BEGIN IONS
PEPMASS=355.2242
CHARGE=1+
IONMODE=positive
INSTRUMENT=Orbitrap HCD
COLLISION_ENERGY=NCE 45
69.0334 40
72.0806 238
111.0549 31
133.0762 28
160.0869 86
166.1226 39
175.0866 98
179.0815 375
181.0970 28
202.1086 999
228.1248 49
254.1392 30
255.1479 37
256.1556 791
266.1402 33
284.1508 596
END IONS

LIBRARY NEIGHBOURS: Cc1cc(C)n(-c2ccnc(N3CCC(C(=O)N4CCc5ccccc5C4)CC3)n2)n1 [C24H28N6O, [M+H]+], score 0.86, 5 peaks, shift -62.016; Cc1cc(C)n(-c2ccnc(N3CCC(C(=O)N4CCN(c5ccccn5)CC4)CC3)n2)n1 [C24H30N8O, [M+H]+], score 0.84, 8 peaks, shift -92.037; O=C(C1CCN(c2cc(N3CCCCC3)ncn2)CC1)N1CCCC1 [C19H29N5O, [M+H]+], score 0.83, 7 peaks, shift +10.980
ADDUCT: [M+H]+
FORMULA: C19H26N6O
SMILES: Cc1cc(C)n(-c2cncc(N3CCC(C(=O)N4CCCC4)CC3)n2)n1
